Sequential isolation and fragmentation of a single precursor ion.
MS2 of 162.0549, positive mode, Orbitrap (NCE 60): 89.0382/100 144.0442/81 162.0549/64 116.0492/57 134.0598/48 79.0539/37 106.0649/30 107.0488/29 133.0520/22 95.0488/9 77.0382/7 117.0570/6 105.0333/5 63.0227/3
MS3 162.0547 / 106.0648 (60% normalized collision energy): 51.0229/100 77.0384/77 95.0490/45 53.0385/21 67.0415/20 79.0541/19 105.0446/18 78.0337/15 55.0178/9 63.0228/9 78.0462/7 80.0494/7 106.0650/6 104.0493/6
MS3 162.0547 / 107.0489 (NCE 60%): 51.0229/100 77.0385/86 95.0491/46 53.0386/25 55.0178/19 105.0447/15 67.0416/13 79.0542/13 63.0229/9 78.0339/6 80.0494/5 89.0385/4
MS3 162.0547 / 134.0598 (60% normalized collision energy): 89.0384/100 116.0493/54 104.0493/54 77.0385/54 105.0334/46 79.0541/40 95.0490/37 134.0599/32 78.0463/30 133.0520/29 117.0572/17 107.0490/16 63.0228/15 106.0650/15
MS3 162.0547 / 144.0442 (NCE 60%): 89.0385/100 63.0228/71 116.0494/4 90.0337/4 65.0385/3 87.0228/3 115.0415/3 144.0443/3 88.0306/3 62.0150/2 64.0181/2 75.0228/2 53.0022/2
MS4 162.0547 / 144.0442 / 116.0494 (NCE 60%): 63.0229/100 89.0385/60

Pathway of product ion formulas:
C9H8NO2+, minus C2O2 gives C7H8N+
C9H8NO2+, minus C2HNO gives C7H7O+
C9H8NO2+, minus CO gives C8H8NO+
C9H8NO2+, minus H2O gives C9H6NO+, minus CO gives C8H6N+
{"adduct": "[M+H]+", "formula": "C9H7NO2", "name": "Jineol", "smiles": "c1c(O)cnc2c(O)cccc12", "main_genus": "Scolopendra"}
